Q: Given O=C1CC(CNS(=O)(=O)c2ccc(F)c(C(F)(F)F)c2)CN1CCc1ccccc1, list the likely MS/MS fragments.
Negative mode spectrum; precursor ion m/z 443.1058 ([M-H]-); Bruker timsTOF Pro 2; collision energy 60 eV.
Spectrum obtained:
HIGH: 241.9911; 226.9806; 178.0288; 163.0179
MID: 179.0128; 145.0267; 144.0193; 113.0729; 77.9659
LOW: 209.9765; 207.9817; 189.9710; 181.9829; 143.0113; 79.9813; 63.9626
